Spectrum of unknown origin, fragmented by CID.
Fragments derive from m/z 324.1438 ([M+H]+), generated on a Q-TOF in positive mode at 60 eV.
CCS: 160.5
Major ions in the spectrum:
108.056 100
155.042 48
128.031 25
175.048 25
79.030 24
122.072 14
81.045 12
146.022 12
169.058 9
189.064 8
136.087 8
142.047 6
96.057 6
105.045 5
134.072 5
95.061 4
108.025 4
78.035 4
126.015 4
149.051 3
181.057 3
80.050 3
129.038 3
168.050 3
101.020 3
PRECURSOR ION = C15H17F3N5+
FORMULA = C15H16F3N5
RDBE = 9
SMILES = FC(F)(F)c1cccc(N2CCCN(c3ncccn3)CC2)n1
